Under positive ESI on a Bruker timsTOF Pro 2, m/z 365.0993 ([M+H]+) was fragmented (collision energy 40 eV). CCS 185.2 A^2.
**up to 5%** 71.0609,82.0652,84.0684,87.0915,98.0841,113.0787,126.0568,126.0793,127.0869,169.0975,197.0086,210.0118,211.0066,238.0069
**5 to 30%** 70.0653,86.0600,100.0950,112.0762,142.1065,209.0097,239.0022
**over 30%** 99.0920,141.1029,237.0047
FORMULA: C14H16ClF3N4O2
SMILES: CC(=O)N1CCN(CC(=O)Nc2ncc(C(F)(F)F)cc2Cl)CC1
